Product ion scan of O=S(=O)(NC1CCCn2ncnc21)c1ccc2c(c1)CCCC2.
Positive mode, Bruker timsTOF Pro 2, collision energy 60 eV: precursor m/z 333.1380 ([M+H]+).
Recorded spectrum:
68.0497 (12), 69.0450 (2), 78.0337 (4), 91.0547 (100), 95.0606 (5), 103.0540 (4), 115.0547 (17), 116.0623 (31), 120.0564 (5), 122.0719 (90), 128.0623 (5), 129.0707 (15), 131.0864 (18)
